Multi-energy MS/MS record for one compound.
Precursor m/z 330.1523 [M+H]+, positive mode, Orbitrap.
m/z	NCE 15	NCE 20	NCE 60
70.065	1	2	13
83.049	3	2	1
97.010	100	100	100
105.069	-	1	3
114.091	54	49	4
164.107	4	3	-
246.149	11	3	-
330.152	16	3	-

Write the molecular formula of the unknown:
C19H23NO2S
Report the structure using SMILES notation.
O=C(CCc1ccccc1)N(Cc1cccs1)C1CCOCC1
